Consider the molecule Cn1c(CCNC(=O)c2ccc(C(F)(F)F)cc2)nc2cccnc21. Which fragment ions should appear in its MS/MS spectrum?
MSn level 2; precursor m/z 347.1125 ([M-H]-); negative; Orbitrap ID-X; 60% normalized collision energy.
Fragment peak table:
| m/z | rel. int. |
|---|---|
| 41.998 | 999 |
| 131.048 | 485 |
| 145.026 | 44 |
| 146.072 | 745 |
| 188.032 | 41 |
